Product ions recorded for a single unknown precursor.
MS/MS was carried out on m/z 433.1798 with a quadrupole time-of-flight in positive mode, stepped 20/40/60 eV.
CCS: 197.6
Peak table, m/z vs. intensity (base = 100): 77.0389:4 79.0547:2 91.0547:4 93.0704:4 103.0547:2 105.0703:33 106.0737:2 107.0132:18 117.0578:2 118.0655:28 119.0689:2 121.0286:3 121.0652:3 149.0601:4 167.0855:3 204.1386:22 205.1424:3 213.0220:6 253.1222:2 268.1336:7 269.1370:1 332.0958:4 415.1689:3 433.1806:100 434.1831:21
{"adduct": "[M+H]+", "formula": "C22H28N2O5S", "smiles": "O=S(=O)(NCc1ccccc1CN1CCC(O)CC1)c1cccc2c1OCCCO2"}
